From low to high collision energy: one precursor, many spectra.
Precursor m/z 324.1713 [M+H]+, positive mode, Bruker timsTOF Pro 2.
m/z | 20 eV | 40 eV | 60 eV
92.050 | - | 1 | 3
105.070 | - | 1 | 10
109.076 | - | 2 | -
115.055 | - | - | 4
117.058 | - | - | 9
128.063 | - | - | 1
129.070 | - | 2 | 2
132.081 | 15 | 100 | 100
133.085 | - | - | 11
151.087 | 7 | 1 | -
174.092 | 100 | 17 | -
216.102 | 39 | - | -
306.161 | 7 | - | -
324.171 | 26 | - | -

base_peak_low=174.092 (C11H12NO+); base_peak_high=132.081 (C9H10N+)
Formula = C19H21N3O2
Smiles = C(NC(=O)CC1c2ccccc2CCN1C(C)=O)c1ccccn1
